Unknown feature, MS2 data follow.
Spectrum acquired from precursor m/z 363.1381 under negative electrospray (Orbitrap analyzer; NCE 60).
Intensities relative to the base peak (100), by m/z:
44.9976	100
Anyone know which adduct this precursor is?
[M+HCOO]-
Neutral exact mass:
318.1402
Formula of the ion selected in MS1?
C18H23N2O4S-
Q: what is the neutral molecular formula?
C17H22N2O2S
Double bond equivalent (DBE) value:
8
Structural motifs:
methoxy, urea, benzene ring, thiophene
Structure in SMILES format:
COc1ccc(CCNC(=O)NC(C)Cc2cccs2)cc1
